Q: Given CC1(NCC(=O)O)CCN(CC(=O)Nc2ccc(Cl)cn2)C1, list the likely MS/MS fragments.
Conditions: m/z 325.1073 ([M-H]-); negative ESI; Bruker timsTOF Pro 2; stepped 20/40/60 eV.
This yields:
127.007 571
197.093 395
250.074 76
267.102 42
281.118 23
325.107 999
